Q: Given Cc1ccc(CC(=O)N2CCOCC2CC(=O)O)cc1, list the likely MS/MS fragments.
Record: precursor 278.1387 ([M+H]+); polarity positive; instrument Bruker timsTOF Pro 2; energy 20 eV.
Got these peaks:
(86.061 23) / (105.070 24) / (128.071 4) / (146.082 100) / (218.118 15) / (260.128 16) /
(278.140 5)
Ion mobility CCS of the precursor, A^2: 162.3
